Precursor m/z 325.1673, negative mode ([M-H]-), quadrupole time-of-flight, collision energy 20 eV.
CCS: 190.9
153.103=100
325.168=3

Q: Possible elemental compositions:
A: C10H24ClFN8O (0.0 ppm), C18H22N4O2 (+0.9 ppm), C15H26N4O2S (-9.4 ppm); 33 CHNOPSFCl formulas within 10 ppm
Q: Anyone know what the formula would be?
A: C18H22N4O2
Q: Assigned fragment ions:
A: 153.103 C8H13N2O-
Q: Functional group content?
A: amide; nitrile; urea; benzene ring; pyrrolidine
Q: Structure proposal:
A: N#Cc1cccc(CCNC(=O)N2CCCC2C(=O)NC2CC2)c1
